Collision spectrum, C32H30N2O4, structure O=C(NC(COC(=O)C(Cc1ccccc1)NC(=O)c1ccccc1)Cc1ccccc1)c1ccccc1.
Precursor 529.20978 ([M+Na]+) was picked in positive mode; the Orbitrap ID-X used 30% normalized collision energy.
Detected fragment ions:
292.09457 (100, C16H15NNaO3+), 260.10419 (14, C16H15NNaO+), 238.12257 (10, C16H16NO+), 529.20868 (6, C32H30N2NaO4+), 423.10571 (4)
